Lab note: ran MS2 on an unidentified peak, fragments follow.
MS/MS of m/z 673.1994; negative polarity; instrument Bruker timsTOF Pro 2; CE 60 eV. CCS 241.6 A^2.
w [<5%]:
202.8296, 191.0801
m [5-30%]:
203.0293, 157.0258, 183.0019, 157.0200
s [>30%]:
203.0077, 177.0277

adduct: [2M-H]-
neutral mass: 337.1038
formula: C16H14F3N3O2
name: 3-({bicyclo[4.2.0]octa-1,3,5-trien-7-yl}methyl)-1-[2-oxo-5-(trifluoromethyl)-1,2-dihydropyridin-3-yl]urea
smiles: O=C(NCC1Cc2ccccc21)Nc1cc(C(F)(F)F)c[nH]c1=O
